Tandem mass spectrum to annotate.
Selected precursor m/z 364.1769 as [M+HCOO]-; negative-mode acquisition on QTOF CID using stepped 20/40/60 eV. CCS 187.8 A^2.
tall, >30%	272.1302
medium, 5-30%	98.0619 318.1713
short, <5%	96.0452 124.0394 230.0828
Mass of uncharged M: 319.1784
Precursor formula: C19H26NO6-
Fragment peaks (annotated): 318.1713 C18H24NO4-; 272.1302 C16H18NO3-; 124.0394 C6H6NO2-; 98.0619 C5H8NO-
Which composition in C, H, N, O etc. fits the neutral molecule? C18H25NO4
Functional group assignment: amide; alcohol; methoxy; benzene ring
Structure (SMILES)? CCOC1CC(O)(CNC(=O)C2CCc3ccc(OC)cc32)C1
Identity: N-[(3-ethoxy-1-hydroxycyclobutyl)methyl]-6-methoxy-2,3-dihydro-1H-indene-1-carboxamide
